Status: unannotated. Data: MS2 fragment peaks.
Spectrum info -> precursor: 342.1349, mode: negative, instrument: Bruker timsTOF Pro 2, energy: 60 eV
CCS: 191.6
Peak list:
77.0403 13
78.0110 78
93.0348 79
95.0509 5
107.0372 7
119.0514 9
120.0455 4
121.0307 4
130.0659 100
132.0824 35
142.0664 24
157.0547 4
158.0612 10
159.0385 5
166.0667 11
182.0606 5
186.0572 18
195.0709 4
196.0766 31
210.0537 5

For [M-H]- the neutral molecule weighs 342.1349 + 1.0073 = 343.1422.
10 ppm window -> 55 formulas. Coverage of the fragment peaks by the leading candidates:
C15H17F4N5 +0.5 ppm, 98%
C19H21NO5 +0.6 ppm, 99%
C17H18FN5O2 -6.6 ppm, 99%
Tied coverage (C19H21NO5 / C17H18FN5O2). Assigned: C19H21NO5 | +0.6 ppm | RDBE 10
Key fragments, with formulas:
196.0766 C13H10NO-, loss of C6H10O4
186.0572 C11H8NO2-, loss of C8H12O3
142.0664 C10H8N-, loss of C9H12O5
132.0824 C9H10N-, loss of C10H10O5
130.0659 C9H8N-, loss of C10H12O5
93.0348 C6H5O-, loss of C13H15NO4
78.0110 C5H2O-, loss of C14H18NO4
The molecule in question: 2-ethyl-5-(2-methyl-5-phenylmorpholine-4-carbonyl)furan-3-carboxylic acid (C19H21NO5), SMILES CCc1oc(C(=O)N2CC(C)OCC2c2ccccc2)cc1C(=O)O.
